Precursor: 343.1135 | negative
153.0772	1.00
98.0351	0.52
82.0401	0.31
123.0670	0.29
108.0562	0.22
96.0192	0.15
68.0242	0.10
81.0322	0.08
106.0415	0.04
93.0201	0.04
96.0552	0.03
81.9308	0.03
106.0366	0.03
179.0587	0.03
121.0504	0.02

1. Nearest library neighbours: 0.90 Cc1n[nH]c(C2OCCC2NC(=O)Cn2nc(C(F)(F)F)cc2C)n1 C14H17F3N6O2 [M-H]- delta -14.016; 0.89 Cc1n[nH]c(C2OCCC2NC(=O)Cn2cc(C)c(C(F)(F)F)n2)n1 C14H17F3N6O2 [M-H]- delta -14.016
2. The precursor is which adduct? [M-H]-
3. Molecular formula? C13H15F3N6O2
4. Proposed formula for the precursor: C13H14F3N6O2-
5. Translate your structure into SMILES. Cc1cn(CC(=O)NC2CCOC2c2ncn[nH]2)nc1C(F)(F)F
6. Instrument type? Bruker timsTOF Pro 2
7. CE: 60 eV
8. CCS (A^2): 190.5
